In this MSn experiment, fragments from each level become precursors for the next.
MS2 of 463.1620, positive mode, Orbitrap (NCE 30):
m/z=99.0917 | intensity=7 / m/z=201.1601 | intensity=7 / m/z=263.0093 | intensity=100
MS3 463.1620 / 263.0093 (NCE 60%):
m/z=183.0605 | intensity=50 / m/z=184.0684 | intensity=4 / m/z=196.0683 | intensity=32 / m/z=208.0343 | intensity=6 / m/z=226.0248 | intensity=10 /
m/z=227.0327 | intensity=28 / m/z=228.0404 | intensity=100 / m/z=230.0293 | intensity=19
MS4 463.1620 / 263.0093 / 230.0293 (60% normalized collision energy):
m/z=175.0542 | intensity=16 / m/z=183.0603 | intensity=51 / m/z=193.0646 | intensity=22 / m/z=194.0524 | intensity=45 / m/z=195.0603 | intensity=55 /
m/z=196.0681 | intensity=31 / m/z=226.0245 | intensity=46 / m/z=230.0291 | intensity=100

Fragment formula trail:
C24H29ClFN2O2S+, minus C10H20N2O2 gives C14H9ClFS+, minus HS gives C14H8ClF+
Q: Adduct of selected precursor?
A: [M+H]+
Q: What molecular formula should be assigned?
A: C24H28ClFN2O2S
Q: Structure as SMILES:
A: Fc1ccc2c(c1)Sc1ccc(Cl)cc1CC2N1CCN(CCC2OCCCO2)CC1
